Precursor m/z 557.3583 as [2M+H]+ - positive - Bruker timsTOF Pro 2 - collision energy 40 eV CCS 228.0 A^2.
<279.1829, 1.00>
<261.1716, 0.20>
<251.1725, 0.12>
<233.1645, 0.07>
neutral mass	278.1743
formula	C14H22N4O2
fragments	279.1829 C14H23N4O2+; 261.1716 C14H21N4O+
smiles	CCC1(CO)CCCN1C(=O)C1CCc2[nH]nnc2C1
name	[2-ethyl-1-(4,5,6,7-tetrahydro-1H-1,2,3-benzotriazole-5-carbonyl)pyrrolidin-2-yl]methanol
